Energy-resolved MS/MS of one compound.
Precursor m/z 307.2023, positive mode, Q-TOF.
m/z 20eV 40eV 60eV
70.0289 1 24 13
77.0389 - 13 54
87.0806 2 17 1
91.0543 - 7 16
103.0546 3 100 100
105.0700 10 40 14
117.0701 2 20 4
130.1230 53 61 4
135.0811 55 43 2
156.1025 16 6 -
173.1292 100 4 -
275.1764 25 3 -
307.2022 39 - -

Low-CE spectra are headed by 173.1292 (C8H17N2O2+); high-CE spectra are headed by 103.0546 (C8H7+).
Question: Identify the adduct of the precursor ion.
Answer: [M+H]+
Question: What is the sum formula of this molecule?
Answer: C17H26N2O3
Question: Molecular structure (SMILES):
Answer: CCC1(C)CN(C(=O)NC(COC)c2ccccc2)CCO1
